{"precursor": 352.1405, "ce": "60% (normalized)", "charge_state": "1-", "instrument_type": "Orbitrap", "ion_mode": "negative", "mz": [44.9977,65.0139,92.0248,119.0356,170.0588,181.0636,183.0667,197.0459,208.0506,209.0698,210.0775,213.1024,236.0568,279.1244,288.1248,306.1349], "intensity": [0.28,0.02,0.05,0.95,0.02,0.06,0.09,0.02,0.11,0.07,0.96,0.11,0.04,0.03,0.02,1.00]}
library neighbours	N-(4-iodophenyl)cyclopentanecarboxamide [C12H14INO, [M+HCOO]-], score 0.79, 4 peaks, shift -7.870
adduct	[M+HCOO]-
formula	C17H17N5O
fragments	306.1349 C17H16N5O-, 210.0775 C11H8N5-, 119.0356 C5H3N4-
smiles	O=C(Nc1cccc(-c2ccc3nncn3n2)c1)C1CCCC1
